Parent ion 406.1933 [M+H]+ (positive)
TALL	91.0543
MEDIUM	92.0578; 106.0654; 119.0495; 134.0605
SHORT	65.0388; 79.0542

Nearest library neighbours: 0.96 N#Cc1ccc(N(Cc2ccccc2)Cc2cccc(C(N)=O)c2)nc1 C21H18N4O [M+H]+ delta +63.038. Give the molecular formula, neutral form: C24H24FN3O2. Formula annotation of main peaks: 134.0605 C8H8NO+, 119.0495 C8H7O+, 106.0654 C7H8N+, 91.0543 C7H7+. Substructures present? amide, urea, benzene ring, aryl fluoride. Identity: 3-{[benzyl({[2-(4-fluorophenyl)ethyl]carbamoyl})amino]methyl}benzamide. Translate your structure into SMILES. NC(=O)c1cccc(CN(Cc2ccccc2)C(=O)NCCc2ccc(F)cc2)c1. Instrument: Bruker timsTOF Pro 2. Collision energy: 60 eV. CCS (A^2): 190.0.
